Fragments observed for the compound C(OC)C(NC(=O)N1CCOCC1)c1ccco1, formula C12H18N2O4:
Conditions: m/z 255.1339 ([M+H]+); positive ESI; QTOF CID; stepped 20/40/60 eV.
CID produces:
strong (>30%): 125.060 95.050
medium (5-30%): 114.056 131.082 88.076 97.066 187.108 93.034 223.108
weak (<5%): 79.055 82.043 81.034 77.039 70.030
Ion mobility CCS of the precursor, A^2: 155.6
